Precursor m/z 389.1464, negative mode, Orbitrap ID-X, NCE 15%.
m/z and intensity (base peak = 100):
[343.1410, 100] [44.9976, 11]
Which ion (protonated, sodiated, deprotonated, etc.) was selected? [M+HCOO]-. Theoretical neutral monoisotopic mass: 344.1485. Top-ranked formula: C17H20N4O4. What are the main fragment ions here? 343.1410 C17H19N4O4-. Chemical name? 3,4,5-trimethoxy-N-[1-(pyrazin-2-yl)azetidin-3-yl]benzamide. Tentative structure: COc1cc(C(=O)NC2CN(c3cnccn3)C2)cc(OC)c1OC.
